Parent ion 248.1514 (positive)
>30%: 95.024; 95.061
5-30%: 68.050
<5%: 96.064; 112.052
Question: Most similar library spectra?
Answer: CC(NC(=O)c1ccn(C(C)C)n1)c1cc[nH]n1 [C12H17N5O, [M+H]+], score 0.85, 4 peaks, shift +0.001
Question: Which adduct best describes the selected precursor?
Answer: [M+H]+
Question: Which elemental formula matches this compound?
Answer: C12H17N5O
Question: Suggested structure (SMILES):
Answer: CC(NC(=O)c1ccnn1C(C)C)c1cn[nH]c1
Question: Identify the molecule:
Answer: 1-(propan-2-yl)-N-[1-(1H-pyrazol-4-yl)ethyl]-1H-pyrazole-5-carboxamide
Question: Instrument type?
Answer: Bruker timsTOF Pro 2
Question: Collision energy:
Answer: 40 eV
